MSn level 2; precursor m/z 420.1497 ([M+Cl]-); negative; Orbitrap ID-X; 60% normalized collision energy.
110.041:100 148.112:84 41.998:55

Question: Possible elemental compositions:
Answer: C21H24FN3O3 (+0.3 ppm), C11H22F3N9O3 (+1.4 ppm), C13H31N5O4S2 (-3.8 ppm); 39 CHNOPSFCl formulas within 5 ppm
Question: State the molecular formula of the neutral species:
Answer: C21H24FN3O3
Question: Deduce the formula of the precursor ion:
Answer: C21H24ClFN3O3-
Question: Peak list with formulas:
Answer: 110.041 C6H5FN-; 41.998 CNO-
Question: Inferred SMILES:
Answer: CC(C)(C)c1ccc(NC(=O)NCC2CN(c3ccc(F)cc3)C(=O)O2)cc1
